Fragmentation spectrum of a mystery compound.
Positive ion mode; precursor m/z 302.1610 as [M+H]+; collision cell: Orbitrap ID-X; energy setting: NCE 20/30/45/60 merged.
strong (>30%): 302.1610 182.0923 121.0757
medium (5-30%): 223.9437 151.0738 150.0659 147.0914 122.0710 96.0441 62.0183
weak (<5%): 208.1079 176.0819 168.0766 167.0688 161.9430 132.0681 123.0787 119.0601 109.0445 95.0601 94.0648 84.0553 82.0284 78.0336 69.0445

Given [M+H]+, one obtains M = 302.1610 - 1.0073 = 301.1537 Da.
Mass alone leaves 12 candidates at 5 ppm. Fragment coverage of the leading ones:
C15H19N5O2 -0.5 ppm, 93%
C10H20ClN9 +2.3 ppm, 54%
C12H20FN5O3 -4.3 ppm, 93%
Parsimony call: C15H19N5O2 (-0.5 ppm, RDBE 9) beats C12H20FN5O3, which covers the fragments equally but needs more heteroatom kinds.
What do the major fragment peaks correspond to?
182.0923 C8H12N3O2+, loss of C7H8N2
151.0738 C7H9N3O+, loss of C8H11N2O
150.0659 C7H8N3O+, loss of C8H12N2O
147.0914 C9H11N2+, loss of C6H9N3O2
122.0710 C6H8N3+, loss of C9H12N2O2
121.0757 C7H9N2+, loss of C8H11N3O2
Conclusion: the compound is COCc1cc(=O)nc(N2CCN(c3ccccn3)CC2)[nH]1, formula C15H19N5O2.
